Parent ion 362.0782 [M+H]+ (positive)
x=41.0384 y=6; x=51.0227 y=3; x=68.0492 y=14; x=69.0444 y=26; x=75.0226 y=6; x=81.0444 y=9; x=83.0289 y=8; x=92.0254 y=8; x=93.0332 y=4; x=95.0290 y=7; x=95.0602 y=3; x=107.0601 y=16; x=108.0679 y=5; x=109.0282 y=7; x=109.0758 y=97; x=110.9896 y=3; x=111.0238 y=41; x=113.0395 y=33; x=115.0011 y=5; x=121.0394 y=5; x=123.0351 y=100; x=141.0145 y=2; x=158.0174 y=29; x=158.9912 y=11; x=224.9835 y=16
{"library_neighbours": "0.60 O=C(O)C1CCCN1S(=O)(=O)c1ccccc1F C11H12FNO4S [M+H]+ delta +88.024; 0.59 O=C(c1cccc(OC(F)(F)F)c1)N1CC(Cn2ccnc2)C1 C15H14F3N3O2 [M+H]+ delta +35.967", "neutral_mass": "361.0708", "candidate_formulas": "C14H14F3N3O3S (+0.4 ppm), C19H17ClFNOS (+1.6 ppm), C10H18Cl2FN5O4 (-2.9 ppm), C13H13F2N3O7 (-3.4 ppm); 63 CHNOPSFCl formulas within 5 ppm", "formula": "C14H14F3N3O3S", "fragments": "224.9835 C7H4F3O3S+; 109.0758 C6H9N2+; 69.0444 C3H5N2+", "smiles": "O=S(=O)(c1ccccc1OC(F)(F)F)N1CC(Cn2ccnc2)C1", "instrument": "Orbitrap ID-X", "collision_energy": "NCE 60"}
